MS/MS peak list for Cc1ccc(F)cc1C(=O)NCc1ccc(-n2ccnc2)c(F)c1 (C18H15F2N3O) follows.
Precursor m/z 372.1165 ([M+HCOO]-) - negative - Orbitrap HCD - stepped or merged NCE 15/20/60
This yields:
44.9977:74
109.0455:44
141.0453:44
159.0558:86
161.0515:56
326.1110:999
